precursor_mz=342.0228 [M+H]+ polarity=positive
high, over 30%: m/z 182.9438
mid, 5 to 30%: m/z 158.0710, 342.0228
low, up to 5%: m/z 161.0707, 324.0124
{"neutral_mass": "341.0164", "formula": "C16H12BrN3O", "fragments": "182.9438 C7H4BrO+; 158.0710 C9H8N3+", "smiles": "c1(-c2ccc(NC(=O)c3ccc(Br)cc3)cc2)ccn[nH]1", "name": "4-bromo-N-[4-(1H-pyrazol-3-yl)phenyl]benzamide", "instrument": "Orbitrap ID-X", "collision_energy": "NCE 45%"}
